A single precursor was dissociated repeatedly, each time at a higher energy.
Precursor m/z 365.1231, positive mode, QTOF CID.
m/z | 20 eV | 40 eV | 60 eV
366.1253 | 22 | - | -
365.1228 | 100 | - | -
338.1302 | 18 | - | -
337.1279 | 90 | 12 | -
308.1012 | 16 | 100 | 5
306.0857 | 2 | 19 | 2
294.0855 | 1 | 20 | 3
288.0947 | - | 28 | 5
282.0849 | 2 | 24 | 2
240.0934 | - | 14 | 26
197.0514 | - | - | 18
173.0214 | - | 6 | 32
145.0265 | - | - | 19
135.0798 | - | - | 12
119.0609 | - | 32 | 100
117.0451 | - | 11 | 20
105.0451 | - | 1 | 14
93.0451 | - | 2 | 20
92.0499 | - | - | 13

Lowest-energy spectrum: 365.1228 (C17H16F3N4O2+) on top. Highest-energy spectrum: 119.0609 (C7H7N2+) on top.
1. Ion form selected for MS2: [M+H]+
2. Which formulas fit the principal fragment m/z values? 337.1279 C16H16F3N4O+, 308.1012 C15H13F3N3O+, 306.0857 C15H11F3N3O+, 294.0855 C14H11F3N3O+, 288.0947 C15H12F2N3O+, 282.0849 C13H11F3N3O+, 173.0214 C8H4F3O+, 145.0265 C7H4F3+
3. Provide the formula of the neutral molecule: C17H15F3N4O2
4. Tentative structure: O=C1CN(c2ccc(NC(=O)c3ccccc3C(F)(F)F)cn2)CCN1
